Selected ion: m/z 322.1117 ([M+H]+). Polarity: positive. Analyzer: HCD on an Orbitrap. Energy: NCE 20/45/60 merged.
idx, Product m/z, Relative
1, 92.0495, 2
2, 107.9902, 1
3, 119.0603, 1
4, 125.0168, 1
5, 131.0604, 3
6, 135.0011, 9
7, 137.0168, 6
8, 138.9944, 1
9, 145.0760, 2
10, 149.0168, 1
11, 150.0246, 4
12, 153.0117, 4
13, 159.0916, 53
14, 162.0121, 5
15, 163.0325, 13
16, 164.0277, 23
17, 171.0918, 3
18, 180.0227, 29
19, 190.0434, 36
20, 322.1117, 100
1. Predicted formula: C17H15N5S
2. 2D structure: Cc1nc2ccccc2n1C1CN(c2nc3cnccc3s2)C1
